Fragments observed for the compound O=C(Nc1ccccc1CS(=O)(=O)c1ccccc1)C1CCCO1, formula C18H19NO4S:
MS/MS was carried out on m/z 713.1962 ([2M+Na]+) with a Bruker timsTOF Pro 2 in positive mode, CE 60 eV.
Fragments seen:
strong (>30%): 226.084 [C12H13NNaO2+] 368.093 [C18H19NNaO4S+]
medium (5-30%): 184.038 [C9H7NNaO2+] 204.103
weak (<5%): 156.043 [C10H6NO+]
CCS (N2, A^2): 251.9
